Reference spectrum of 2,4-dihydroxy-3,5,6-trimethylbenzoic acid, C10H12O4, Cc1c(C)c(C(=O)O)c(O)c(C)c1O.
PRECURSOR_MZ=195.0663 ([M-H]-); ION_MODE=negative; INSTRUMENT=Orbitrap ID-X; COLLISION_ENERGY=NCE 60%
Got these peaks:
#Mass;rel_int;Ion
41.0030;2;
55.0186;100;
81.0342;2;
95.0500;4;
109.0656;6;C7H9O-
136.0527;3;C8H8O2-
149.0605;10;C9H9O2-
151.0762;3;C9H11O2-
